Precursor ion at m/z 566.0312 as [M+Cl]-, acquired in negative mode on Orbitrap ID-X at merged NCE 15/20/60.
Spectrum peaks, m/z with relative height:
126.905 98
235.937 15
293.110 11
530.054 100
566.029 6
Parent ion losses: ClH (hydrogen chloride) to 530.054
Molecular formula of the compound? C21H21F3IN3O2
In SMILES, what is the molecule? O=C(c1ccc(F)c(F)c1Nc1ccc(I)cc1F)N1CC(O)(C2CCCCN2)C1
Compound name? Cobimetinib
